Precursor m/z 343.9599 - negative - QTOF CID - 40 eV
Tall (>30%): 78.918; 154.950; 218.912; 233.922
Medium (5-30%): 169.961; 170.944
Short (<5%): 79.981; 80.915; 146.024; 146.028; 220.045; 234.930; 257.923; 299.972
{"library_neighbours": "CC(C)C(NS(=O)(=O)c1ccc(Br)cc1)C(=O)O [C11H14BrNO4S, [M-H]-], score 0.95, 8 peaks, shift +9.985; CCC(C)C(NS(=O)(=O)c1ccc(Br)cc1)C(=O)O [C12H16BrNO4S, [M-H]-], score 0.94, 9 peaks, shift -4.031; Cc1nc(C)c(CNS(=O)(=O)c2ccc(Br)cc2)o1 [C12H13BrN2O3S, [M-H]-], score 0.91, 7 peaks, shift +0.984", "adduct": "[M-H]-", "formula": "C12H12BrNO4S", "smiles": "S(=O)(=O)(NC1CC=CC1)c1ccc(C(=O)O)cc1Br"}
